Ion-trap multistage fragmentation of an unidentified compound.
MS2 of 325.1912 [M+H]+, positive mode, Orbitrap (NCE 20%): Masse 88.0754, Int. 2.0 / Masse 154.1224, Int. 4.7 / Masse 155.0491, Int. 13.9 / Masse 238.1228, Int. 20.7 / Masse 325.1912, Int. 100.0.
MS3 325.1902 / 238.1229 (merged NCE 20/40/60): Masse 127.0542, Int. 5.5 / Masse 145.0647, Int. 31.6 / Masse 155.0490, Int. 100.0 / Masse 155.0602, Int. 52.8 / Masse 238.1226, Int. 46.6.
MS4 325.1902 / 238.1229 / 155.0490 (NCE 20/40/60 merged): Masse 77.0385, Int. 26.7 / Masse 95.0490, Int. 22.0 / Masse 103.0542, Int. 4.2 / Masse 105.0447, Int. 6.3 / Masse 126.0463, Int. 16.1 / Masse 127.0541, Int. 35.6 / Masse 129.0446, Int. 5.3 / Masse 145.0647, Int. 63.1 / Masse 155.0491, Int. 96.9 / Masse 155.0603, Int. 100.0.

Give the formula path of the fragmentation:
C20H25N2O2+, minus C4H9NO gives C16H16NO+, minus C5H9N gives C11H7O+
Question: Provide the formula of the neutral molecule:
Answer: C20H24N2O2
Question: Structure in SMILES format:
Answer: O=C(NCC1(N2CCOCC2)CCC1)c1cccc2ccccc12
